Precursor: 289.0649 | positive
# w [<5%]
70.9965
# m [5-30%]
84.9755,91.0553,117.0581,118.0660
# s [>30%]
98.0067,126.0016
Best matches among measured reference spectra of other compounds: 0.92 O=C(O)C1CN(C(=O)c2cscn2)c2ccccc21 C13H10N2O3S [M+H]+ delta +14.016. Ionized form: [M+H]+. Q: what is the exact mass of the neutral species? 288.0569. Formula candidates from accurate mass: C14H12N2O3S (+2.6 ppm), C13H17ClO3S (-3.7 ppm), C17H8F4 (+4.9 ppm); 53 CHNOPSFCl formulas within 10 ppm. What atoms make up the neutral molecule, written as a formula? C14H12N2O3S. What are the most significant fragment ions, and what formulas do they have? 126.0016 C5H4NOS+, 118.0660 C8H8N+, 117.0581 C8H7N+, 98.0067 C4H4NS+, 91.0553 C7H7+. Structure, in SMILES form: Cc1nc(C(=O)N2CC(C(=O)O)c3ccccc32)cs1. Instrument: Bruker timsTOF Pro 2. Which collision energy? 60 eV.
